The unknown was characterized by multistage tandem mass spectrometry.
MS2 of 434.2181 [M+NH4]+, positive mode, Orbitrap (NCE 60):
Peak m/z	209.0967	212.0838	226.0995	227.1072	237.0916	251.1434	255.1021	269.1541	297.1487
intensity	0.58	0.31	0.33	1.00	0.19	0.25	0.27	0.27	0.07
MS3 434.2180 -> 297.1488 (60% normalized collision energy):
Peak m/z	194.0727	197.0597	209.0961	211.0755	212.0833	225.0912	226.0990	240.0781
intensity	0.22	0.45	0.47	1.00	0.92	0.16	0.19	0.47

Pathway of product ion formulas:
C23H32NO7+ -(C4H11NO4)-> C19H21O3+
Q: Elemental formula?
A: C23H28O7
Q: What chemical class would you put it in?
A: Lipids and lipid-like molecules > Steroids and steroid derivatives
Q: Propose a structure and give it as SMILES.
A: C(C)(=O)OC1C(O)c2cc(C(C)C)cc(O)c2C2(C)C=CC(=O)C(C)(C(=O)OC)C12
